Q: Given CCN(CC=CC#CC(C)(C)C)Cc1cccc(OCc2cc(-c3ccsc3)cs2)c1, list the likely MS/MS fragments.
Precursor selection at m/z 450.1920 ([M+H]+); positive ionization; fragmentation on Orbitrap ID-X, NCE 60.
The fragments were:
(44.9792 56); (51.0228 71); (55.0541 55); (77.0383 285); (79.0539 373); (91.0539 852); (93.0696 780); (95.0488 511)
(103.0540 117); (105.0696 242); (119.0854 55); (135.0261 211); (178.9986 999); (218.0734 53); (223.0577 56)
